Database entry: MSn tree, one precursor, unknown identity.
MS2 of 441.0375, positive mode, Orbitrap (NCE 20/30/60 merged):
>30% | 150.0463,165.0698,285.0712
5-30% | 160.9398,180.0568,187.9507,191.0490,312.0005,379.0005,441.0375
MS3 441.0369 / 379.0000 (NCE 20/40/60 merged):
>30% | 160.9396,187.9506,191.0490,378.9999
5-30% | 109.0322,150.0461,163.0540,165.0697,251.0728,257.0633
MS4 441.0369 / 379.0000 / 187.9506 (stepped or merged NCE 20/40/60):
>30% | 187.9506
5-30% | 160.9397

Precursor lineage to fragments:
C17H16BrF2N4O3+, minus C2H6O2 gives C15H10BrF2N4O+, minus C9H6FN3O gives C6H4BrFN+
Adduct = [M+H]+
Formula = C17H15BrF2N4O3
Smiles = Cn1cnc2c(F)c(Nc3ccc(Br)cc3F)c(C(=O)NOCCO)cc21
Name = Binimetinib
